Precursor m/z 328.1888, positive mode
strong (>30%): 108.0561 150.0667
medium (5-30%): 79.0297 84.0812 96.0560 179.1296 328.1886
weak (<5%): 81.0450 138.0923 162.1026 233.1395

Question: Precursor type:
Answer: [M+H]+
Question: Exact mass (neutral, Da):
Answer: 327.1808
Question: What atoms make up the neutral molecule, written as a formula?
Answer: C16H21N7O
Question: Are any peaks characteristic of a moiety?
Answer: 84.0812 = tetrahydropyridinium (piperidine type)
Question: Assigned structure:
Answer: O=C(CCNc1ncccn1)N1CCC(Nc2cccnn2)CC1
Question: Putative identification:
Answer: 1-{4-[(pyridazin-3-yl)amino]piperidin-1-yl}-3-[(pyrimidin-2-yl)amino]propan-1-one
Question: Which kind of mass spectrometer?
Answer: Bruker timsTOF Pro 2
Question: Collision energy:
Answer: stepped 20/40/60 eV
Question: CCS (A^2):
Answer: 170.2
